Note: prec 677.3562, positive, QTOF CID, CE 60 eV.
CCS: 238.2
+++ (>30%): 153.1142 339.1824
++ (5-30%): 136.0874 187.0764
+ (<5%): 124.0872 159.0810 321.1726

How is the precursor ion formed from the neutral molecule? [2M+H]+
Molecule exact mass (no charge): 338.1743
Deduce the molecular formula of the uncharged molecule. C19H22N4O2
How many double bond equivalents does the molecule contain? 11
Moieties: amide, benzene ring
What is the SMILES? Cc1nnc(CNC(=O)C2CC23CCOc2ccccc23)n1C1CC1
